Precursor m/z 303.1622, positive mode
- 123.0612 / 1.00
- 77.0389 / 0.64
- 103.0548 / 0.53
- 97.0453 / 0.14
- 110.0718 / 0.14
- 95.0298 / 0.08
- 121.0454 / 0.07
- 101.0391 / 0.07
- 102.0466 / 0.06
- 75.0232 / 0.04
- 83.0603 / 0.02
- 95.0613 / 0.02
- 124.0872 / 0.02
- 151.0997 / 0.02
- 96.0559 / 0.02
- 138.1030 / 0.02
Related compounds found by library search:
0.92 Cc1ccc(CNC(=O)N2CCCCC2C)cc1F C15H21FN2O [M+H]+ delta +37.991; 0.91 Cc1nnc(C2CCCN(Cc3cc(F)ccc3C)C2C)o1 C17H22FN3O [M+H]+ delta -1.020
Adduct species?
[M+H]+
What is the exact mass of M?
302.1543
Formulas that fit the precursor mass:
C16H19FN4O (+2.1 ppm), C15H24ClFN2O (-4.0 ppm), C10H21F3N4O3 (-5.5 ppm), C11H19F5N4 (+6.4 ppm), C13H23FN4OS (-9.1 ppm); 24 CHNOPSFCl formulas within 10 ppm
Anyone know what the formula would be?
C16H19FN4O
What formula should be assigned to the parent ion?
C16H20FN4O+
Fragmentation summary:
123.0612 C8H8F+; 121.0454 C8H6F+; 110.0718 C5H8N3+; 101.0391 C8H5+; 97.0453 C6H6F+; 95.0298 C6H4F+; 77.0389 C6H5+; 75.0232 C6H3+
What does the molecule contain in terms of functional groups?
lactam, tertiary amine, benzene ring, piperazine, pyrazole, aryl fluoride
Please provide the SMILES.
N1(c2cnn(C)c2)CCN(Cc2cc(F)ccc2C)CC1=O
Which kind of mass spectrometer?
Bruker timsTOF Pro 2
Energy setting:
60 eV
CCS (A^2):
176.6
